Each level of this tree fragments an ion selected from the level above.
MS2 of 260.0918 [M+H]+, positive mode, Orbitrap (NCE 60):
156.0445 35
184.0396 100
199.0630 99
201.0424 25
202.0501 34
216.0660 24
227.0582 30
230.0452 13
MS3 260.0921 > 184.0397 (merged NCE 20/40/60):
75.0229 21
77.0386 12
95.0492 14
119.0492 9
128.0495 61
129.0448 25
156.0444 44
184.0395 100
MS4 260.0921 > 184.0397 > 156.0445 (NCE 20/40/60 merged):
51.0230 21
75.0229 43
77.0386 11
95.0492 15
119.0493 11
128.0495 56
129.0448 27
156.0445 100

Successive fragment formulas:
C14H14NO4+ -(C3H8O2)-> C11H6NO2+ -(CO)-> C10H6NO+
{"formula": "C14H13NO4", "class": "Furanoquinolines", "smiles": "COc1ccc2c(OC)c3ccoc3nc2c1OC", "name": "Skimmianine", "reported_from": "Ruta graveolens, Haplophyllum acutifolium and others"}
